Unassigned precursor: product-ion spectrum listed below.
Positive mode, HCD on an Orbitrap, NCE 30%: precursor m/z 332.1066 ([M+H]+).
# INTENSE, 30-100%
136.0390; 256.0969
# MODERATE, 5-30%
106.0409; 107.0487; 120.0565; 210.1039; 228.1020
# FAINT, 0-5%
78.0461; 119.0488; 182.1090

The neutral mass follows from [M+H]+ as 332.1066 - 1.0073 = 331.0993 Da.
Elemental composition C16H17N3O3S (+0.8 ppm, RDBE 10), picked from 35 formulas within 5 ppm.
Diagnostic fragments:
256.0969 C15H14NO3+, loss of CH4N2S
228.1020 C14H14NO2+, loss of C2H4N2OS
210.1039 C15H14O+, loss of CH4N3O2S
182.1090 C14H14+, loss of C2H4N3O3S
136.0390 C7H6NO2+, loss of C9H12N2OS
119.0488 C8H7O+, loss of C8H11N3O2S
107.0487 C7H7O+, loss of C9H11N3O2S; hydroxybenzyl
Fragment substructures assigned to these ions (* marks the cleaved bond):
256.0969 *CCc1ccc(OCc2ccc([N+](=O)[O-])cc2)cc1
228.1020 *Cc1ccc(OCc2ccc([N+](*)=O)cc2)cc1
210.1039 *CCc1ccc(OCc2ccc(*)cc2)cc1
136.0390 *Cc1ccc([N+](=O)[O-])cc1
What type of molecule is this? Benzenoids > Benzene and substituted derivatives > Nitrobenzenes
Annotated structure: 2-[4-[(4-nitrophenyl)methoxy]phenyl]ethyl carbamimidothioate (C16H17N3O3S), N=C(N)SCCc1ccc(OCc2ccc([N+](=O)[O-])cc2)cc1
